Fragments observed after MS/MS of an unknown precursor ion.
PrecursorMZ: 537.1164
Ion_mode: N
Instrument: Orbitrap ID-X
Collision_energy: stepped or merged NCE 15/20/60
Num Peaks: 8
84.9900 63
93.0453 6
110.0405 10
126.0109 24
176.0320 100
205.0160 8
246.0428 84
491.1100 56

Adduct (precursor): [M+HCOO]-. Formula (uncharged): C23H20ClF3N4O3. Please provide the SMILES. O=C(Nc1ccc(OC(F)(F)F)cc1)C1CCCN(c2ccc(=O)n(-c3cccc(Cl)c3)n2)C1.
